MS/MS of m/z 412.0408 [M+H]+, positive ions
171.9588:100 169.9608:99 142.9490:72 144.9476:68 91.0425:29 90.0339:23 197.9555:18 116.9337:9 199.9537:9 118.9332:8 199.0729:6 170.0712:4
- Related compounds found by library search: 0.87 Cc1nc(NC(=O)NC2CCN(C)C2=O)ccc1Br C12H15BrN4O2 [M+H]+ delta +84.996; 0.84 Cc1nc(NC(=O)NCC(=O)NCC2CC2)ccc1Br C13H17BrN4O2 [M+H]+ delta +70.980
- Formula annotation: C18H14BrN5O2
- Parent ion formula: C18H15BrN5O2+
- IHD? 14
- Anyone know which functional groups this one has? benzene ring, pyridine, imidazole, aryl bromide
- Give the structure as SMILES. Cc1c(Br)cncc1-c1nc(-c2cccc(-n3c(C)c[nH]c3=O)c2)no1
- Instrument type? Bruker timsTOF Pro 2
- Energy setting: 60 eV
- CCS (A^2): 198.4
